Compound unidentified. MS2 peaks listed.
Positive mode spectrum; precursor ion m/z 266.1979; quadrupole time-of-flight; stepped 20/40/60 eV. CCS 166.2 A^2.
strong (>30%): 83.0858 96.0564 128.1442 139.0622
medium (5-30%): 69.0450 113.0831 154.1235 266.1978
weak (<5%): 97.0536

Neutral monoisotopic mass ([M+H]+): 266.1979 - 1.0073 = 265.1906 Da
For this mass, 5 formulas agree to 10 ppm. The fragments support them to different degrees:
C13H23N5O +1.4 ppm, 100%
C10H24FN5O2 -2.9 ppm, 49%
C11H28N3O2P -4.9 ppm, 77%
C12H27NO5 +6.4 ppm, 49%
Formula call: C13H23N5O | +1.4 ppm | RDBE 5
Which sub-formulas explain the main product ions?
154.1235 C9H16NO+, loss of C4H8N4
139.0622 C5H7N4O+, loss of C8H17N
128.1442 C8H18N+, loss of C5H6N4O
113.0831 C4H9N4+, loss of C9H15NO
96.0564 C4H6N3+, loss of C9H18N2O
83.0858 C6H11+, loss of C7H13N5O
69.0450 C3H5N2+, loss of C10H19N3O
Explained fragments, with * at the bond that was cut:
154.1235 *C(=O)N(CC)C1CC(C)(C)C1
139.0622 *C(=O)NCc1ncn(C)n1
128.1442 *N(CC)C1CC(C)(C)C1
113.0831 *NCc1ncn(C)n1
Final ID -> C1(N(CC)C(=O)NCc2ncn(C)n2)CC(C)(C)C1 | C13H23N5O
